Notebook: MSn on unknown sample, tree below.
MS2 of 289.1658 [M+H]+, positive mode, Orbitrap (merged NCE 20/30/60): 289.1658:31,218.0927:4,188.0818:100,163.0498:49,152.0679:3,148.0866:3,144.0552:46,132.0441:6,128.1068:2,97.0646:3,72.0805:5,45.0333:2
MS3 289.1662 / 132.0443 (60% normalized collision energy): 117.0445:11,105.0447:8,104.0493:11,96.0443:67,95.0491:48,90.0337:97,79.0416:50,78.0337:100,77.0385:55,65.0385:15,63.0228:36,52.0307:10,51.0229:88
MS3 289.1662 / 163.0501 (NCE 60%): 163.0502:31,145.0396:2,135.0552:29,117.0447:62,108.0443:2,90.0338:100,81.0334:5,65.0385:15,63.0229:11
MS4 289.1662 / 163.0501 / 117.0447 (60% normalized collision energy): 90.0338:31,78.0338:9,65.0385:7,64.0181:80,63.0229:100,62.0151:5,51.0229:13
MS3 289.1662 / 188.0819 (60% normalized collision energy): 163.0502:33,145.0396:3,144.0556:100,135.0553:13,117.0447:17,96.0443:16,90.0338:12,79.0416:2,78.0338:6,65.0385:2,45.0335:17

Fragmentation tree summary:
C15H21N4O2+, minus C5H11NO gives C10H10N3O+
{"formula": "C15H20N4O2", "smiles": "CC1COCCN1CCNC(=O)c1cn2ccccc2n1"}
